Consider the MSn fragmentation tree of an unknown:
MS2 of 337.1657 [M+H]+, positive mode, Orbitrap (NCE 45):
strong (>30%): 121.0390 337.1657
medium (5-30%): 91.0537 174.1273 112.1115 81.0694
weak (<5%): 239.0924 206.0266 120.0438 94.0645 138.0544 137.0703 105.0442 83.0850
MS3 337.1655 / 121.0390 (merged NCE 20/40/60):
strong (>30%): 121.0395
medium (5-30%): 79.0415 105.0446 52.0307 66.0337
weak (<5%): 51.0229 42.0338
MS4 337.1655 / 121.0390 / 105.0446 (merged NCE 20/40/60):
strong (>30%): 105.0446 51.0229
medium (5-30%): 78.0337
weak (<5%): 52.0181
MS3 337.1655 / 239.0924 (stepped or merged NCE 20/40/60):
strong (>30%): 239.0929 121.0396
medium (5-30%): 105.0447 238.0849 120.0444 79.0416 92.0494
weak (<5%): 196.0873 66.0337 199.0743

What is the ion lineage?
C19H21N4O2+, minus C6H10O gives C13H11N4O+
1. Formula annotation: C19H20N4O2
2. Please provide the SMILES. CC(C)CCC(=O)Nc1ccccc1-c1nc(-c2ccncc2)no1
